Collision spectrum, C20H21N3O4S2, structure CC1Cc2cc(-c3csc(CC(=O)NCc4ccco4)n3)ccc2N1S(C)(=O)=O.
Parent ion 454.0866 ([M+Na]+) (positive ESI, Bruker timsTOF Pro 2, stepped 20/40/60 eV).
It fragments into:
mz,intensity
454.0876,100
360.0788,54
375.0996,26
374.0934,24
334.0738,10
362.0716,4
352.1146,3
Collision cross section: 198.9
